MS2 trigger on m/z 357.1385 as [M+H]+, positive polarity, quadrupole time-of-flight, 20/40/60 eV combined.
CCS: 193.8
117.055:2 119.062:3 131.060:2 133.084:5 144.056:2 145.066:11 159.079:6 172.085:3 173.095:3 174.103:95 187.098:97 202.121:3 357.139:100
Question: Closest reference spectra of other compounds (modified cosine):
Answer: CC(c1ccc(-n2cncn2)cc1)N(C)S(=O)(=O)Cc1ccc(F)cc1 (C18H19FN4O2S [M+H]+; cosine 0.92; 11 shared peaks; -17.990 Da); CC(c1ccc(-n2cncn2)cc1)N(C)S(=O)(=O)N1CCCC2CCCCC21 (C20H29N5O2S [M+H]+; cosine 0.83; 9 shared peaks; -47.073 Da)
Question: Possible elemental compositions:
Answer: C13H23F3N4S2 (-1.1 ppm), C18H20N4O2S (+1.5 ppm), C17H22ClFN2O3 (+2.6 ppm), C25H21Cl (-5.5 ppm), C14H24Cl2F2N4 (-9.5 ppm); 84 CHNOPSFCl formulas within 10 ppm
Question: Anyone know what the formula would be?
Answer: C18H20N4O2S
Question: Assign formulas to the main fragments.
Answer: 187.098 C10H11N4+; 174.103 C10H12N3+
Question: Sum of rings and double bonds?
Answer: 11
Question: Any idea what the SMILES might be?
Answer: CC(c1ccc(-n2cncn2)cc1)N(C)S(=O)(=O)Cc1ccccc1
